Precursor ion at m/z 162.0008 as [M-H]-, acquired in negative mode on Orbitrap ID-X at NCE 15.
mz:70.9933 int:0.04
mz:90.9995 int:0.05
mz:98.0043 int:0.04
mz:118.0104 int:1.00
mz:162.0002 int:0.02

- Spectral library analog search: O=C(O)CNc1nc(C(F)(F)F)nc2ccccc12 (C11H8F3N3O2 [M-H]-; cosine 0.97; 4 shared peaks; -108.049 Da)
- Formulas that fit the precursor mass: C5H3F2NO3 (-0.1 ppm)
- Formula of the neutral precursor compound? C5H3F2NO3
- Key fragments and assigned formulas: 118.0104 C4H2F2NO-, 98.0043 C4HFNO-
- Can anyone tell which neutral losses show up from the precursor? CO2 (carbon dioxide) to 118.0104
- Count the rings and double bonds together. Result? 4
- Give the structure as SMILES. O=C(O)c1ocnc1C(F)F
- Identified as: 4-(difluoromethyl)-1,3-oxazole-5-carboxylic acid
